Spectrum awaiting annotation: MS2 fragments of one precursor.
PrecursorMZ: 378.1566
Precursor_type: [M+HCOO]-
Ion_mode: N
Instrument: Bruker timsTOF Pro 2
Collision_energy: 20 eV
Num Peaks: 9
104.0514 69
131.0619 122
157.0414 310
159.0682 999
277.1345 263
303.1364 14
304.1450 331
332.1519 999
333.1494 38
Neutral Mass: 333.1590
Precursor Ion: C20H20N5O3-
Fragments: 332.1519 C19H18N5O-; 159.0682 C8H7N4-; 104.0514 C7H6N-
Neutral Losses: CH2O2 (formic acid from the adduct) to 332.1519
Formula: C19H19N5O
Rdbe: 13
Groups: amide, benzene ring
Smiles: O=C(Cc1ccc(-n2cnnn2)cc1)NCC1CC1c1ccccc1
